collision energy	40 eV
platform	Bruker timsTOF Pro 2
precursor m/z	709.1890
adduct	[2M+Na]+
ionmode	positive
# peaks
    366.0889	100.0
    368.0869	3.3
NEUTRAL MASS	343.0991
FORMULA	C17H17N3O3S
PRECURSOR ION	C34H34N6NaO6S2+
